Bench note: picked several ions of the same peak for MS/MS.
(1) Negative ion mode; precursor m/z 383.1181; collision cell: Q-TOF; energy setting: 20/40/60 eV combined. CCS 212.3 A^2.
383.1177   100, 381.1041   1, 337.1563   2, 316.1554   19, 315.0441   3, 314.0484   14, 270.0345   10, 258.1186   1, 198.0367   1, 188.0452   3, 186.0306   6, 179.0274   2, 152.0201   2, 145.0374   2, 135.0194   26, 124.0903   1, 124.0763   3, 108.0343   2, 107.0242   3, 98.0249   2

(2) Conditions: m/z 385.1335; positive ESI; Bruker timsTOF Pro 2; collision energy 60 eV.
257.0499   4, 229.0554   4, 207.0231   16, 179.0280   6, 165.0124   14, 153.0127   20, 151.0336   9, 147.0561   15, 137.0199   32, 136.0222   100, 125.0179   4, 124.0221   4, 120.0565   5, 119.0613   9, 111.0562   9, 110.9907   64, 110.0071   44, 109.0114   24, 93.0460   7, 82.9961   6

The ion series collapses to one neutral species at 384.1254 from 383.1181 as [M-H]-, 384.1262 from 385.1335 as [M+H]+.
Deduce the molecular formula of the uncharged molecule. C19H20N4O3S. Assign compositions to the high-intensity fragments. from the [M+H]+ precursor, 165.0124 C7H5N2OS+, 153.0127 C6H5N2OS+, 151.0336 C7H7N2S+, 147.0561 C8H7N2O+, 111.0562 C5H7N2O+. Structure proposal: O=C(CCc1nnc(-c2ccsc2)o1)Nc1ccc(OC2CCCC2)nc1.
